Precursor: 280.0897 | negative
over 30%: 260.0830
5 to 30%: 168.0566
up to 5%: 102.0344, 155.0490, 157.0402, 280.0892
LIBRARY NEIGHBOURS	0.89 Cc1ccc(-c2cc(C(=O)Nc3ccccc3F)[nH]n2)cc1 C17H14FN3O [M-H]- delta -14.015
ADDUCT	[M-H]-
NEUTRAL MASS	281.0964
FORMULA	C16H12FN3O
SMILES	O=C(Nc1ccccc1F)c1cc(-c2ccccc2)[nH]n1
INSTRUMENT	Bruker timsTOF Pro 2
COLLISION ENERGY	stepped 20/40/60 eV
CCS	165.5
